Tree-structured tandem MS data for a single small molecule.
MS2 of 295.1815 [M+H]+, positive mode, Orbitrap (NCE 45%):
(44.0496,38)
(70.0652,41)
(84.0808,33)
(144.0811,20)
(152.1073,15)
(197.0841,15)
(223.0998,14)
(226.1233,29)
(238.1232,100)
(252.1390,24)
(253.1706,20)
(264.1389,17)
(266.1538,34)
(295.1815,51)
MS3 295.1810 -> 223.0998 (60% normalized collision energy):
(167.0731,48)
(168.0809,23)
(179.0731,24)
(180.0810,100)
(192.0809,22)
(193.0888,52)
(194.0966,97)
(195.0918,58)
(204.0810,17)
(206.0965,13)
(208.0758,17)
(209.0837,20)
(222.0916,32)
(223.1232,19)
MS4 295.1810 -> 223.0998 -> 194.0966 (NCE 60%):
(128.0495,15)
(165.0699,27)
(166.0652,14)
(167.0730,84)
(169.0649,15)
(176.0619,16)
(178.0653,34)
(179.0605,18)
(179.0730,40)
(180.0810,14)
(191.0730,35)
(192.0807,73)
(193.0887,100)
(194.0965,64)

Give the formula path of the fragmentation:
C19H23N2O+ -(C4H10N)-> C15H13NO+ -(CHO)-> C14H12N+
{"formula": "C19H22N2O", "class": "Alkaloids and derivatives > Eburnan-type alkaloids", "smiles": "CCC12CCCN3CCc4c(n(c5ccccc45)C(=O)C1)C32", "name": "eburnamonine"}
